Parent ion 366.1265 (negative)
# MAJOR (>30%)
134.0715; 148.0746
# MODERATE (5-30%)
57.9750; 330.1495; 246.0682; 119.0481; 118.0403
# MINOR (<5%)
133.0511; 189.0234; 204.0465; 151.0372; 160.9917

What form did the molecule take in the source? [M+Cl]-. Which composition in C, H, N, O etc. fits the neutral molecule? C15H21N7S. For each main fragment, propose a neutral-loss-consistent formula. 330.1495 C15H20N7S-. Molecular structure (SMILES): CC(C)c1cc(-c2nn3c(CN4CCCCC4)nnc3s2)n[nH]1. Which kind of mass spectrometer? Orbitrap ID-X. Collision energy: NCE 60.
